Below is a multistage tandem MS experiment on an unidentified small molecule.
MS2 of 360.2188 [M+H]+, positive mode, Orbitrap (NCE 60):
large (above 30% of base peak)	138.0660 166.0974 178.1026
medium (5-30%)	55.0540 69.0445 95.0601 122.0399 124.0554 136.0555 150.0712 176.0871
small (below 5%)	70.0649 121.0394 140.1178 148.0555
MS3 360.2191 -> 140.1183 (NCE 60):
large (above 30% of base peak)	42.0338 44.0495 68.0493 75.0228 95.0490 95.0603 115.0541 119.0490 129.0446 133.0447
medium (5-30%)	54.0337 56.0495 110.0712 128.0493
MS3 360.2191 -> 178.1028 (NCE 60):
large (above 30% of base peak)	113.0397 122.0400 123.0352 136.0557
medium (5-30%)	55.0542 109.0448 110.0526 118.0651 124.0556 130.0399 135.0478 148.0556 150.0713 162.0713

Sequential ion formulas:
C19H27FN5O+ -(C12H13FN2O)-> C7H14N3+
C19H27FN5O+ -(C8H14N4O)-> C11H13FN+
What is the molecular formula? C19H26FN5O
Report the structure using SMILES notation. CCn1nc(C)c(NC(=O)NC2CCCN(c3ccccc3F)C2)c1C
